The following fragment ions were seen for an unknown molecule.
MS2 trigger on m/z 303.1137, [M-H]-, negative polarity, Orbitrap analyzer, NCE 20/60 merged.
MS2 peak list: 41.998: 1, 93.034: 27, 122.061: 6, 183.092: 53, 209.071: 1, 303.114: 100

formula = C19H16N2O2
name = 2-hydroxy-N-[4-(pyridin-4-ylmethyl)phenyl]benzamide
smiles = c1(Cc2ccc(NC(=O)c3ccccc3O)cc2)ccncc1
